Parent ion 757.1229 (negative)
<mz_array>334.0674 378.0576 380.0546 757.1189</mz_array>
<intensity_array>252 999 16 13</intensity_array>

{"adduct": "[2M-H]-", "formula": "C18H18ClNO4S", "fragments": "378.0576 C18H17ClNO4S-; 334.0674 C17H17ClNO2S-", "smiles": "O=C(O)C1(c2ccccc2)CCN(S(=O)(=O)c2cccc(Cl)c2)CC1", "instrument": "Bruker timsTOF Pro 2", "collision_energy": "20 eV", "ccs": "252.5"}
